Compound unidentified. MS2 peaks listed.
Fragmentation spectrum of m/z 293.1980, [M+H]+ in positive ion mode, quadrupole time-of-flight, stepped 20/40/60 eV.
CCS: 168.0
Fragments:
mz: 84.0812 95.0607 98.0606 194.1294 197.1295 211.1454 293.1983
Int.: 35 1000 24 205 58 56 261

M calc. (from [M+H]+): 293.1980 - 1.0073 = 292.1907 Da
Of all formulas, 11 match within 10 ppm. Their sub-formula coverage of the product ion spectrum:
C8H24N10S +0.4 ppm, 100%
C15H24N4O2 +2.7 ppm, 100%
C8H21FN10O +8.0 ppm, 92%
C15H24N4O2 and C8H24N10S tie on the fragments. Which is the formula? C15H24N4O2 (+2.7 ppm, RDBE 6).
Candidate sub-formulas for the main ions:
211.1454 C11H19N2O2+, loss of C4H6N2
197.1295 C10H17N2O2+, loss of C5H8N2
194.1294 C10H16N3O+, loss of C5H9NO
95.0607 C5H7N2+, loss of C10H18N2O2
84.0812 C5H10N+, loss of C10H15N3O2
Substructure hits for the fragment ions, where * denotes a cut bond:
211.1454 *CN1CC(OC)CC1C(=O)N1CCCC1
197.1295 *N1CC(OC)CC1C(=O)N1CCCC1
194.1294 *C1CC(OC)CN1Cc1cnn(C)c1
95.0607 *Cc1cnn(C)c1
Note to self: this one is O(C)C1CC(C(=O)N2CCCC2)N(Cc2cnn(C)c2)C1, C15H24N4O2.
